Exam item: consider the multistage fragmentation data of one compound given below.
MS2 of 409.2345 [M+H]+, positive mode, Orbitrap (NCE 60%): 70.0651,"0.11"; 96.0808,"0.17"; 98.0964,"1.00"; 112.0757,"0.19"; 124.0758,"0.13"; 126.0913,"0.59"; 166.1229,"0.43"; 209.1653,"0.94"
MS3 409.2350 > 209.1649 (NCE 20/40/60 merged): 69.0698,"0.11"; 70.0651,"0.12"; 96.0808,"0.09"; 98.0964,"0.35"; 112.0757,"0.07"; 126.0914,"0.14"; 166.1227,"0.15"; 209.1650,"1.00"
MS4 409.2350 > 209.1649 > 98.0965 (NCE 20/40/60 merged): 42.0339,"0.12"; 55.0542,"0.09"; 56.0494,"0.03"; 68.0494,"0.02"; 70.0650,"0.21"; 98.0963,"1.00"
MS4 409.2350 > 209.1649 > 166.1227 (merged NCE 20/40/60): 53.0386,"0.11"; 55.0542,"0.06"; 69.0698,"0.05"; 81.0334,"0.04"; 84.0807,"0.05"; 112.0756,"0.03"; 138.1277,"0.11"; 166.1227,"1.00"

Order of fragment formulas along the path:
C22H29N6O2+ -(C10H8N4O)-> C12H21N2O+ -(C6H9NO)-> C6H12N+
C22H29N6O2+ -(C10H8N4O)-> C12H21N2O+ -(C2H5N)-> C10H16NO+
{"formula": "C22H28N6O2", "smiles": "Cn1c(=O)c2ccccc2n2c(CN3CCC(C(=O)N4CCCCC4)CC3)nnc12"}
